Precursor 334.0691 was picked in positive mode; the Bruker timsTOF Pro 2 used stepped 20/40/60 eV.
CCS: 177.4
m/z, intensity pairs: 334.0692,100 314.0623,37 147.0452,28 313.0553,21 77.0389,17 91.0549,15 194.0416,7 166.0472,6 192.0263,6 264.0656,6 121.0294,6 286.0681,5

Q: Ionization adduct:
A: [M+H]+
Q: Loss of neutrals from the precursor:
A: FH (hydrogen fluoride) to 314.0623
Q: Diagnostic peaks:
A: 77.0389 = phenyl
Q: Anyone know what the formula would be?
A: C17H10F3NO3
Q: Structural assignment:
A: O=C(Nc1cccc(C(F)(F)F)c1)c1cc(=O)c2ccccc2o1
